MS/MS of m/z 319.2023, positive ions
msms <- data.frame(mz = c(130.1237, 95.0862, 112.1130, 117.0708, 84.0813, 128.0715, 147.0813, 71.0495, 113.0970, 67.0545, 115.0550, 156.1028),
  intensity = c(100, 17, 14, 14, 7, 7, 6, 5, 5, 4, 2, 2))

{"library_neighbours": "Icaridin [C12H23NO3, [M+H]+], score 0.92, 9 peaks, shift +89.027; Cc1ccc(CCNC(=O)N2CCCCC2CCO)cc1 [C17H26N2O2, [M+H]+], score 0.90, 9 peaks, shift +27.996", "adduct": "[M+H]+", "neutral_mass": "318.1943", "formula": "C18H26N2O3", "fragments": "130.1237 C7H16NO+; 117.0708 C9H9+; 112.1130 C7H14N+; 95.0862 C7H11+; 84.0813 C5H10N+", "diagnostic_ions": "84.0813 = tetrahydropyridinium (piperidine type)", "groups": "alcohol, urea, benzene ring, piperidine", "name": "N-[(3,4-dihydro-1H-2-benzopyran-5-yl)methyl]-2-(2-hydroxyethyl)piperidine-1-carboxamide", "smiles": "O=C(NCc1cccc2c1CCOC2)N1CCCCC1CCO", "instrument": "Bruker timsTOF Pro 2", "collision_energy": "40 eV", "ccs": "177.0"}
